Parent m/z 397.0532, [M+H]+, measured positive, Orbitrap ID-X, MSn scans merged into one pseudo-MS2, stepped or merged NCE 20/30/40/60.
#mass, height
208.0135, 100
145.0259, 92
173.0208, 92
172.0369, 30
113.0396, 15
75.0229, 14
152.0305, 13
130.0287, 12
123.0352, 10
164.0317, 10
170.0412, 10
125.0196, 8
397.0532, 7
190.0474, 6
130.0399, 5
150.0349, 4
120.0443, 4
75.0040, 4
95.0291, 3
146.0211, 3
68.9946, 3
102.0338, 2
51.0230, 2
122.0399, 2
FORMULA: C16H11ClF6N2O
CLASS: Trifluoromethylbenzenes
GROUPS: amide; benzene ring; pyridine; trifluoromethyl; aryl chloride
SMILES: O=C(NCCc1ncc(C(F)(F)F)cc1Cl)c1ccccc1C(F)(F)F
NAME: Fluopyram
